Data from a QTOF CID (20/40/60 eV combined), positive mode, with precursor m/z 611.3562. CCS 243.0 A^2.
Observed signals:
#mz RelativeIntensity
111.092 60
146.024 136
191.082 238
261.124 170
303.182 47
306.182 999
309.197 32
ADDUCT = [2M+H]+
FORMULA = C16H23N3O3
PRECURSOR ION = C32H47N6O6+
FRAGMENTS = 306.182 C16H24N3O3+; 261.124 C14H17N2O3+; 191.082 C10H11N2O2+
SMILES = CN(C)C(=O)Nc1cccc(C(=O)N2CC(O)C(C)(C)C2)c1
